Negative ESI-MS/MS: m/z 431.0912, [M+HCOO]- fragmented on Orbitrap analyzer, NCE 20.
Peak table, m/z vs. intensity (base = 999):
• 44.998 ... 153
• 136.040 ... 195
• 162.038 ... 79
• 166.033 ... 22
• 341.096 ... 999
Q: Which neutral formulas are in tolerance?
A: C19H18N2O5S (-1.7 ppm), C12H21ClFN4O5P (+2.0 ppm), C10H17F3N8OS2 (+2.9 ppm), C19H16ClFN4O2 (-4.1 ppm), C13H24Cl2N4O3S (-4.2 ppm); 91 CHNOPSFCl formulas within 5 ppm
Q: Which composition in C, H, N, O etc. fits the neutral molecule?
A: C19H18N2O5S
Q: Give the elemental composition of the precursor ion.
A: C20H19N2O7S-
Q: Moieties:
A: amide, carbamate, thioether, benzene ring
Q: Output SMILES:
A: CSc1ccccc1C(=O)NCC1CN(c2ccc3c(c2)OCO3)C(=O)O1
